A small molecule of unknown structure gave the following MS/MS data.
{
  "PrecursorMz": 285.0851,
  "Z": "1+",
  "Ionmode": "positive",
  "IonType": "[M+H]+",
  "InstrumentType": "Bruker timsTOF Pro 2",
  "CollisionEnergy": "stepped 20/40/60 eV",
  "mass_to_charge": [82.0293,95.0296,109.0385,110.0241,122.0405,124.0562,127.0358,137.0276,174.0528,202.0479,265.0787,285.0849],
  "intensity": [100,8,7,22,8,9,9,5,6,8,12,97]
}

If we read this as [M+H]+, the neutral should be 285.0851 - 1.0073 = 284.0778 Da.
At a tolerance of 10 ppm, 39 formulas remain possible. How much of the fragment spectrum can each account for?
C8H9FN8O3 -1.2 ppm, 96%
C13H11F3N2O2 +2.0 ppm, 100%
C6H8F4N8O +7.4 ppm, 97%
Chosen: C13H11F3N2O2. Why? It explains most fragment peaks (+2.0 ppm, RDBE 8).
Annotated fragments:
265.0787 C13H11F2N2O2+, loss of hydrogen fluoride (FH)
202.0479 C9H7F3NO+, loss of C4H5NO
124.0562 C7H7FN+, loss of C6H5F2NO2
122.0405 C7H5FN+, loss of C6H7F2NO2
110.0241 C5H4NO2+, loss of C8H8F3N
95.0296 C6H4F+, loss of C7H8F2N2O2
82.0293 C4H4NO+, loss of C9H8F3NO
The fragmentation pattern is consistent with Cc1cc(C(=O)N(CC(F)F)c2ccc(F)cc2)on1, formula C13H11F3N2O2.
